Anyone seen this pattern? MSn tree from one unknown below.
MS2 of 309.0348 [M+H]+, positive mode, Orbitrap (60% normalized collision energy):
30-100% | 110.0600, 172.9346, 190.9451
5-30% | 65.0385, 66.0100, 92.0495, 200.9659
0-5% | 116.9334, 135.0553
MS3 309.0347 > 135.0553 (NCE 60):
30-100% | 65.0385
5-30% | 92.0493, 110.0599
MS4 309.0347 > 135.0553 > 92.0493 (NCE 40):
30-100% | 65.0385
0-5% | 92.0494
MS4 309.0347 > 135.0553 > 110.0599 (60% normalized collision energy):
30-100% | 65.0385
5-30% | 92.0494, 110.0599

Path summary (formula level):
C12H14BrN4O+ -(C5H7BrN2)-> C7H7N2O+ -(CHNO)-> C6H6N+
1. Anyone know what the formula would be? C12H13BrN4O
2. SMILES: CCn1ncc(Br)c1C(=O)NCc1ccccn1
